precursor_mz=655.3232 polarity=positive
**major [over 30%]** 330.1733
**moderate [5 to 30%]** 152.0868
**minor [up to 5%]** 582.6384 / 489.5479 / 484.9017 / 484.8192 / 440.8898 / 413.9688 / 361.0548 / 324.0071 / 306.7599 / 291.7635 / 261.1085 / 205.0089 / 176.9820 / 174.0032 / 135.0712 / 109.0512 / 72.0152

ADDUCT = [2M+H]+
FORMULA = C18H21N3O3
INSTRUMENT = Bruker timsTOF Pro 2
COLLISION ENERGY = 20/40/60 eV combined
CCS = 262.1
